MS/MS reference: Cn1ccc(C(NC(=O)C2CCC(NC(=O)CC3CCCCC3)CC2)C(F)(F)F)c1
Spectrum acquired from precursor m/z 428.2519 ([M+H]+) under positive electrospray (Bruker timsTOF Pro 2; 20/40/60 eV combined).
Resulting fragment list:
[97.102, 3] / [112.057, 10] / [126.092, 45] / [162.053, 100] / [250.180, 2] / [286.152, 4] / [304.163, 7] / [428.253, 20]
